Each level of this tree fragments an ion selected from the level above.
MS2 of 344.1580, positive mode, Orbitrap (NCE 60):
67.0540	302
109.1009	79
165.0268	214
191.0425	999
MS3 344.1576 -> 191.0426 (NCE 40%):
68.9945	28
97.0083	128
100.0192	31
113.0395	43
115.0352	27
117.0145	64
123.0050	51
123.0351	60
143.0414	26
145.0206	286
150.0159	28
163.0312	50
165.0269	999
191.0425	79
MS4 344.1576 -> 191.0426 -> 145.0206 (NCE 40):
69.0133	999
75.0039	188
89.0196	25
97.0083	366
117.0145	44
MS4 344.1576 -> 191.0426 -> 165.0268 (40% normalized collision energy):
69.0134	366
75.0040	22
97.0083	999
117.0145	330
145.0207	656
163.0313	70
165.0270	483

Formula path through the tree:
C16H21F3N3O2+ -(C9H15NO)-> C7H6F3N2O+ -(C2H3F)-> C5H3F2N2O+
C16H21F3N3O2+ -(C9H15NO)-> C7H6F3N2O+ -(C2H2)-> C5H4F3N2O+
1. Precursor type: [M+H]+
2. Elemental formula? C16H20F3N3O2
3. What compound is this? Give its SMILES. CC(C(=O)NCCC1=CCCCC1)n1nc(C(F)(F)F)ccc1=O
